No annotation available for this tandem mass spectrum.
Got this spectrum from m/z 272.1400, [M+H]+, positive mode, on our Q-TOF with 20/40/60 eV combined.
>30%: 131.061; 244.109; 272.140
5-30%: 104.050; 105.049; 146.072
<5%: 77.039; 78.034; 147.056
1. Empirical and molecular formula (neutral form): C15H17N3O2
2. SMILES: c1cc(C2(c3noc(C4CCCO4)n3)CCC2)ccn1
